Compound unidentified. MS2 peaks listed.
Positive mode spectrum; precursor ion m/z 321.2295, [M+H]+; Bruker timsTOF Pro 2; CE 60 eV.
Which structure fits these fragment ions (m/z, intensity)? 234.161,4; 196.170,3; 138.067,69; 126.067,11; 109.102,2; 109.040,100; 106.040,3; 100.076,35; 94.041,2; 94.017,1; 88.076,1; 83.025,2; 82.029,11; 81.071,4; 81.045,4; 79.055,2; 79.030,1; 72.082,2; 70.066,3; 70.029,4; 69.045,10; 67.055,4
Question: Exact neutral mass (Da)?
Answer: 320.2212
Question: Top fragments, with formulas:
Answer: 138.067 C6H8N3O+, 126.067 C5H8N3O+, 109.040 C5H5N2O+, 100.076 C5H10NO+, 69.045 C3H5N2+
Question: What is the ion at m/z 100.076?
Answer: C5H10NO+
Question: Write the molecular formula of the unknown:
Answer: C17H28N4O2
Question: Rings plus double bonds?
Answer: 6
Question: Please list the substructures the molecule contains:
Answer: methoxy, tertiary amine, aniline nitrogen, morpholine, pyrimidine
Question: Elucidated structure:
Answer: COc1ccnc(NCC2(CN3CCOCC3)CCCCC2)n1
